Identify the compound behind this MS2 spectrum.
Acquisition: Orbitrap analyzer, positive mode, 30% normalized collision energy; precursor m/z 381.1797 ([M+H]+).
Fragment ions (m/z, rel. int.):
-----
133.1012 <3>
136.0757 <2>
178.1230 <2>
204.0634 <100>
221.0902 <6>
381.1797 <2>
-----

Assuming [M+H]+, what neutral mass results? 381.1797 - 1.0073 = 380.1724 Da.
Considering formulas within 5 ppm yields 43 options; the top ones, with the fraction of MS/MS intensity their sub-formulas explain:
C12H26Cl2N10 +1.4 ppm, 100%
C20H23F3N2O2 +3.3 ppm, 100%
C18H20N8O2 +3.9 ppm, 100%
Tie-break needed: C20H23F3N2O2 = C12H26Cl2N10 on fragment coverage. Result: C20H23F3N2O2 (+3.3 ppm, RDBE 9).
Working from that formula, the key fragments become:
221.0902 C9H12F3N2O+, loss of C11H12O
204.0634 C9H9F3NO+, loss of C11H15NO
Substructures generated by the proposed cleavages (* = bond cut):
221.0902 *NC(C)c1ccc(OCC(F)(F)F)cn1
204.0634 *C(C)c1ccc(OCC(F)(F)F)cn1
Candidate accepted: CC(C)c1ccc(CC(=O)NC(C)c2ccc(OCC(F)(F)F)cn2)cc1, C20H23F3N2O2.
